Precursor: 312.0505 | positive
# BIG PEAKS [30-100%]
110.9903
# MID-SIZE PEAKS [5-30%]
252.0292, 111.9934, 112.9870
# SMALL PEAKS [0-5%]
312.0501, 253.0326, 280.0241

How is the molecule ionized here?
[M+H]+
Formula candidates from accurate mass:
C7H17ClF2N3O2PS (-1.1 ppm), C14H11F2NO3S (+1.5 ppm), C11H11Cl2N7 (-6.7 ppm); 69 CHNOPSFCl formulas within 10 ppm
Composition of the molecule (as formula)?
C14H11F2NO3S
Tentative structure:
COC(=O)C(NC(=O)c1ccsc1)c1cc(F)ccc1F
What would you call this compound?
methyl 2-(2,5-difluorophenyl)-2-[(thiophen-3-yl)formamido]acetate
MS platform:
Bruker timsTOF Pro 2
CE:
20 eV
CCS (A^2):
163.2
